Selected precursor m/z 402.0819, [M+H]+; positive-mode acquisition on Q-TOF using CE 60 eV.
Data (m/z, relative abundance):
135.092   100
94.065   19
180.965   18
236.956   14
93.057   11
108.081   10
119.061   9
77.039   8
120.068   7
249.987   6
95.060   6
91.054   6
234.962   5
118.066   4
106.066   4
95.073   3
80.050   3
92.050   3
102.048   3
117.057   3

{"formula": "C19H20BrN3O2", "smiles": "Cc1cc(Br)cc2cc(C(=O)N(C)C3CCCc4c3cnn4C)oc12"}
